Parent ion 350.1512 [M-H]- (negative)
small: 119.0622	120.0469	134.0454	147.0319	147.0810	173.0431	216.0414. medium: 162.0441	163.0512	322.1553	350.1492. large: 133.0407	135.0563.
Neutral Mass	351.1583
Formula	C20H21N3O3
Fragments	322.1553 C19H20N3O2-; 135.0563 C7H7N2O-; 133.0407 C7H5N2O-
Smiles	CC(C(=O)Nc1cccc2c1OCC(=O)N2)N1CCc2ccccc2C1
Instrument	Bruker timsTOF Pro 2
Collision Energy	40 eV
Ccs	191.4
